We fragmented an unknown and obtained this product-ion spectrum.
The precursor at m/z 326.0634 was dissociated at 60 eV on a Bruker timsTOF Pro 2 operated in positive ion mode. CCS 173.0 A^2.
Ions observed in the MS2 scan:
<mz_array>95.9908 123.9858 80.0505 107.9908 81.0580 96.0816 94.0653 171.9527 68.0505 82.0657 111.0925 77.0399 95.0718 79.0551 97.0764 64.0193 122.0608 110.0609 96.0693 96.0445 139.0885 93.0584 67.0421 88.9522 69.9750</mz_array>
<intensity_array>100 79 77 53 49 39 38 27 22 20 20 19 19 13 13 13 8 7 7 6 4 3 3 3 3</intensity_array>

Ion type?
[M+H]+
neutral_monoisotopic_mass:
325.0555
What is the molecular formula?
C13H15N3O3S2
Which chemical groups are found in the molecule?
nitrile; sulfonamide; thiophene
Identify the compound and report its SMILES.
Cc1noc(C)c1CC(C)NS(=O)(=O)c1ccc(C#N)s1
Molecule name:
5-cyano-N-[1-(3,5-dimethyl-1,2-oxazol-4-yl)propan-2-yl]thiophene-2-sulfonamide
